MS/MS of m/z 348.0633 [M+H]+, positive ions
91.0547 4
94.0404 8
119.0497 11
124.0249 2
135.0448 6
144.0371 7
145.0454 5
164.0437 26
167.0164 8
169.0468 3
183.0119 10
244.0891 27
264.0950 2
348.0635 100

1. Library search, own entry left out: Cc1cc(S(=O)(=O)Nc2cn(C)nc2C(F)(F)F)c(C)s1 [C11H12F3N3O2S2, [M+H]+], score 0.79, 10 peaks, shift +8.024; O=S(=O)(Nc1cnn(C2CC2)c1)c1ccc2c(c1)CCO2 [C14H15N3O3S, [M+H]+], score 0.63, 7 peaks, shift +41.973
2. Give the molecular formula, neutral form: C13H12F3N3O3S
3. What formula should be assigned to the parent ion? C13H13F3N3O3S+
4. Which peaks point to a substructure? 91.0547 = benzyl/tropylium
5. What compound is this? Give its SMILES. Cn1cc(NS(=O)(=O)c2ccc3c(c2)CCO3)c(C(F)(F)F)n1
6. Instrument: Bruker timsTOF Pro 2
7. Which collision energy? 20/40/60 eV combined
8. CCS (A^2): 176.9
